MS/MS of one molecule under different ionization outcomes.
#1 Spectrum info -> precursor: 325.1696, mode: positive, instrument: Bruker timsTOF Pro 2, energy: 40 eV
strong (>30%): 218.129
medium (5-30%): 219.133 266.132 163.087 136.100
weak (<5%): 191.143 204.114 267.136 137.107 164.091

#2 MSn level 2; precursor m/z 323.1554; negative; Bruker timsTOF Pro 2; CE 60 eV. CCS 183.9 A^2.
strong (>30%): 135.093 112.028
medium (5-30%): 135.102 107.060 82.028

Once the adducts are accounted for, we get 324.1623 from 325.1696 as [M+H]+; 324.1627 from 323.1554 as [M-H]-.
Deduce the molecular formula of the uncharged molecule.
C15H24N4O2S
Assign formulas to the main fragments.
from the [M-H]- precursor, 135.093 C8H11N2-, 112.028 C4H4N2O2-, 107.060 C6H7N2-, 82.028 C4H4NO-
Structural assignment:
O=C(NC)C(CCSC)NC(=O)c1cnc2n1CCCC2C
